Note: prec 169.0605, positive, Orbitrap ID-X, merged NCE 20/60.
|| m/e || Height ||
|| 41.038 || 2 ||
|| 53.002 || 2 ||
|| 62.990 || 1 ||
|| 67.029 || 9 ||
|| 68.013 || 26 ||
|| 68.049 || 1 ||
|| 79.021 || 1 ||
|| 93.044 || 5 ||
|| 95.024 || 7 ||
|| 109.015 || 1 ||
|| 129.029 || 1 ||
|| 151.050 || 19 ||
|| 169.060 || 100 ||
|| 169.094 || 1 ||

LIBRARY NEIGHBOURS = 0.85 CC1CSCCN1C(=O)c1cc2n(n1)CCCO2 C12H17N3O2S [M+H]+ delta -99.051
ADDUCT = [M+H]+
NEUTRAL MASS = 168.0535
FORMULA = C7H8N2O3
FRAGMENTS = 151.050 C7H7N2O2+; 95.024 C4H3N2O+; 93.044 C5H5N2+; 67.029 C3H3N2+
SMILES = O=C(O)c1cc2n(n1)CCCO2
